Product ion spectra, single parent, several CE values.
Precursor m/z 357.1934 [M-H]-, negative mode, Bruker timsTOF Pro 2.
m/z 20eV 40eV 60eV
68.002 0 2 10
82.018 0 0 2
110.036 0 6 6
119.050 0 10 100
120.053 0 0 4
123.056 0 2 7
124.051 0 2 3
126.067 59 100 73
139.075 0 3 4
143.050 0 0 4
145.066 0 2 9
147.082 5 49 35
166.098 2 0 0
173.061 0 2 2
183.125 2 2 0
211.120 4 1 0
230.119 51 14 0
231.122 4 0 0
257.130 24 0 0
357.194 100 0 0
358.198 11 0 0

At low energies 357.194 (C19H25N4O3-) dominates the spectrum; 119.050 (C8H7O-) does so at high energies.
Fragments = 230.119 C14H16NO2-, 147.082 C10H11O-, 126.067 C5H8N3O-, 119.050 C8H7O-
Formula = C19H26N4O3
Smiles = CN(C)Cc1nc(C(C)(C)NC(=O)C2CCCc3c(O)cccc32)no1
